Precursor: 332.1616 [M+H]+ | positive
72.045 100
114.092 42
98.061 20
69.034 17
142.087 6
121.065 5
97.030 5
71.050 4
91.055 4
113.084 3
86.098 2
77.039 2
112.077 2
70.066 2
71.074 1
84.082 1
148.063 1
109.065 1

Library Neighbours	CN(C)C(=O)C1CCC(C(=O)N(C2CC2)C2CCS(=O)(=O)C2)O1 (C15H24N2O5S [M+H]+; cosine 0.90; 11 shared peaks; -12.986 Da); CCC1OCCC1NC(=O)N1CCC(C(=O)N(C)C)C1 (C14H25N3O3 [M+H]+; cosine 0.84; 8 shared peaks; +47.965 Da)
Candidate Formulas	C18H17N7 (-0.7 ppm), C17H21N3O4 (+3.4 ppm), C12H27FNO6P (-5.1 ppm), C12H21F4N3O3 (+7.3 ppm); 44 CHNOPSFCl formulas within 10 ppm
Formula	C17H21N3O4
Diagnostic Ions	77.039 = phenyl
Name	rac-(2R,5S)-5-[3-(3-methoxy-5-methylphenyl)-1,2,4-oxadiazol-5-yl]-N,N-dimethyloxolane-2-carboxamide
Smiles	C1CC(c2nc(-c3cc(C)cc(OC)c3)no2)OC1C(=O)N(C)C
Instrument	Bruker timsTOF Pro 2
Collision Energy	60 eV
Ccs	178.6
